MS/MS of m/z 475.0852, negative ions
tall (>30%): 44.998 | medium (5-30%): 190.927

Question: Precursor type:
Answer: [M+HCOO]-
Question: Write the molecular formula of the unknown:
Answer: C20H19ClN4O3S
Question: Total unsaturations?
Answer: 13
Question: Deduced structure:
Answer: COC(=O)CC1N=C(c2ccc(Cl)cc2)c2c(sc(CO)c2C)-n2c(C)nnc21
Question: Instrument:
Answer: Orbitrap ID-X
Question: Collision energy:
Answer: NCE 20
